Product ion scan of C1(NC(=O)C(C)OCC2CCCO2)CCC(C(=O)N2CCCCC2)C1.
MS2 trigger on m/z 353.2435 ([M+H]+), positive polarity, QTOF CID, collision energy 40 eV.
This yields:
- 67.0543[91] = C5H7+
- 85.0648[647] = C5H9O+
- 86.0965[123] = C5H12N+
- 94.0656[111] = C6H8N+
- 112.0762[530] = C6H10NO+
- 124.0763[58] = C7H10NO+
- 129.0914[59] = C7H13O2+
- 138.0919[214] = C8H12NO+
- 166.0869[1000] = C9H12NO2+
- 180.1388[264] = C11H18NO+
- 184.0973[25] = C9H14NO3+
- 223.1808[54] = C13H23N2O+
CCS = 190.1
